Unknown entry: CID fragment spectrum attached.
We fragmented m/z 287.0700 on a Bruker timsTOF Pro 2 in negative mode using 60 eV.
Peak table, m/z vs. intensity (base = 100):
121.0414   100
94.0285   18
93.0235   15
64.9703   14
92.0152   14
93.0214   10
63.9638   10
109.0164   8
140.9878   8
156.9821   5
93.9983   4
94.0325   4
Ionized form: [M-H]-. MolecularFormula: C11H16N2O5S. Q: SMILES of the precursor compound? O=C(O)CCN(C)S(=O)(=O)c1ccc(OCC)nc1.
